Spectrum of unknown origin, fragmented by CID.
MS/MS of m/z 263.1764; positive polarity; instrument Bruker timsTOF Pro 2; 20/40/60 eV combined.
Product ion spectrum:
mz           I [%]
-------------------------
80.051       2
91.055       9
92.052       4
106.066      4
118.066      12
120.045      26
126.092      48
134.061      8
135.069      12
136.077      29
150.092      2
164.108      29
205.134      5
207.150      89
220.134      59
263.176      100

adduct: [M+H]+
formula: C15H22N2O2
rdbe: 6
smiles: C(=O)(CC)N1CCN(c2ccccc2OCC)CC1
